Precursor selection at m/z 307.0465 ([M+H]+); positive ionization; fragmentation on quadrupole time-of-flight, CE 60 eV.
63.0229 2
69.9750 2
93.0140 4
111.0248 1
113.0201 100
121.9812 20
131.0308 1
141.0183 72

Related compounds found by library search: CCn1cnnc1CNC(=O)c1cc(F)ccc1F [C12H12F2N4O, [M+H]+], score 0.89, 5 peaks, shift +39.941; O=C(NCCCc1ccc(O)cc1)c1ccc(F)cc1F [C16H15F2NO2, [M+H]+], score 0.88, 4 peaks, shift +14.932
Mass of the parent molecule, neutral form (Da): 306.0387
Possible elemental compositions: C13H8F2N4OS (+1.7 ppm), C12H13ClF2N2OS (-4.2 ppm), C14H9F2N2O2P (+7.4 ppm); 74 CHNOPSFCl formulas within 10 ppm
Which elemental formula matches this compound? C13H8F2N4OS
Peak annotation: 121.9812 C4N3S+; 113.0201 C6H3F2+; 93.0140 C6H2F+
Contained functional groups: amide, nitrile, thioether, benzene ring, imidazole, aryl fluoride
Can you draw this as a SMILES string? N#Cc1c(NC(=O)c2cccc(F)c2F)nc2n1CCS2
